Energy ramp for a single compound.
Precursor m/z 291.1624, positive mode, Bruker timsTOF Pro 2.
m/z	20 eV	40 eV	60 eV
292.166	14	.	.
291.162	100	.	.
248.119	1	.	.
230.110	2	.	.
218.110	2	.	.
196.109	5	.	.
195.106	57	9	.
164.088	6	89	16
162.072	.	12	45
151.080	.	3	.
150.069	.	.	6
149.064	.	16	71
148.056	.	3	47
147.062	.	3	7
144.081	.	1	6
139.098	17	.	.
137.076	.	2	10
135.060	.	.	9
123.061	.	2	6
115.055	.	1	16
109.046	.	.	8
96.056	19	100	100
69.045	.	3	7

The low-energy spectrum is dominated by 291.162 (C15H20FN4O+), the high-energy spectrum by 96.056 (C4H6N3+).
1. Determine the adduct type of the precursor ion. [M+H]+
2. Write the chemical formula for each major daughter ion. 164.088 C10H11FN+; 162.072 C10H9FN+; 149.064 C9H8FN+; 148.056 C9H7FN+; 139.098 C6H11N4+; 96.056 C4H6N3+
3. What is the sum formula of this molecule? C15H19FN4O
4. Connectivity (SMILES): c1nn(C)nc1CN1CCOC(c2ccc(F)c(C)c2)C1
